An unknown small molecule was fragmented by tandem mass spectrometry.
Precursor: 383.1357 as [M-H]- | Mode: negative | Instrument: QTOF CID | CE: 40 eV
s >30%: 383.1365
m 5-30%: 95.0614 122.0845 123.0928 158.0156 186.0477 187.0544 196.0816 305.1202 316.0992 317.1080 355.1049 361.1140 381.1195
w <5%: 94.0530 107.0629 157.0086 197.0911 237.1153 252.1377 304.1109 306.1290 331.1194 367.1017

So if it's [M-H]-, the molecule itself is 383.1357 + 1.0073 = 384.1430 Da.
formula_candidates=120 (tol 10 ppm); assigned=C17H22F2N4O2S; error=-0.5 ppm; rdbe=8
What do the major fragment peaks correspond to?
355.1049 C15H17F2N4O2S-, loss of ethylene (C2H4)
317.1080 C15H17N4O2S-, loss of C2H4F2
316.0992 C15H16N4O2S-, loss of C2H5F2
187.0544 C7H11N2O2S-, loss of C10H10F2N2
123.0928 C7H11N2-, loss of C10H10F2N2O2S
The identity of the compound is CCn1nc(C)c(S(=O)(=O)Nc2ccc3c(c2)CN(CC(F)F)C3)c1C, formula C17H22F2N4O2S.
